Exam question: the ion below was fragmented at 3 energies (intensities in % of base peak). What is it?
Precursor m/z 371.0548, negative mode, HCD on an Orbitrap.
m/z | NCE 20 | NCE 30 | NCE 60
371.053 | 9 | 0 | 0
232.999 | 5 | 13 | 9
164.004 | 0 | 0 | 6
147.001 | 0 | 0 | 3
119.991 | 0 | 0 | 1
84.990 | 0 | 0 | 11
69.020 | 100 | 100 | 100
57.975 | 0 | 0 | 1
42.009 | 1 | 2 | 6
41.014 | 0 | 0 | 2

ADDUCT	[M-H]-
FORMULA	C13H11F3N6O2S
SMILES	O=C(CCCn1cnnn1)Nc1nc2ccc(OC(F)(F)F)cc2s1
